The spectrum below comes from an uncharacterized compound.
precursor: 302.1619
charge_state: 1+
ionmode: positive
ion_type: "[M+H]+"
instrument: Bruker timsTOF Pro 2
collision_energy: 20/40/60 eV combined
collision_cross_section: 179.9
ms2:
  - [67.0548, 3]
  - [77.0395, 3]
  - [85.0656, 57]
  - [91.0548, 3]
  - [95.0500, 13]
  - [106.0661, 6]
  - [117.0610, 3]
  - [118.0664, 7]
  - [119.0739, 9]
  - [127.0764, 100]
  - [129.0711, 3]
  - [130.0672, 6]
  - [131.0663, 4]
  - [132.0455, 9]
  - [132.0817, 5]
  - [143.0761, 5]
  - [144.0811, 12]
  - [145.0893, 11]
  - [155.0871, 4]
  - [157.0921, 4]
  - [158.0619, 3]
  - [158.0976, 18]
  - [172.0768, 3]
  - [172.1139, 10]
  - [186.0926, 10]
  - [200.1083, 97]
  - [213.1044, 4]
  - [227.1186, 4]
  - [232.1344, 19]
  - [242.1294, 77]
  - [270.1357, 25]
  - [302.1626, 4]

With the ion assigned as [M+H]+, the free molecule has mass 302.1619 - 1.0073 = 301.1546.
The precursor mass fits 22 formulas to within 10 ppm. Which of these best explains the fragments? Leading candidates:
C12H20FN5O3 -1.3 ppm, 85%
C15H19N5O2 +2.5 ppm, 97%
C13H24N3O3P -3.0 ppm, 50%
C10H19F4N5O +6.8 ppm, 87%
C10H17F2N9 -9.5 ppm, 57%
Highest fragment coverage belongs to C15H19N5O2, which deviates by +2.5 ppm and has RDBE 9.
Fragment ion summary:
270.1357 C14H16N5O+, loss of methanol (CH4O)
232.1344 C14H18NO2+, loss of CH2N4
200.1083 C13H14NO+, loss of C2H6N4O
158.0976 C11H12N+, loss of C4H8N4O2
127.0764 C7H11O2+, loss of C8H9N5
95.0500 C6H7O+, loss of C9H13N5O
85.0656 C5H9O+, loss of C10H11N5O
Substructure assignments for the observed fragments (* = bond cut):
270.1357 *CCC1(C(=O)Nc2ccc(Cc3nnn[nH]3)cc2)CC1
232.1344 *Cc1ccc(NC(=O)C2(CCOC)CC2)cc1
200.1083 *CCC1(C(=O)Nc2ccc(C*)cc2)CC1
127.0764 *C(=O)C1(CCOC)CC1
These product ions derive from COCCC1(C(=O)Nc2ccc(Cc3nnn[nH]3)cc2)CC1, molecular formula C15H19N5O2.
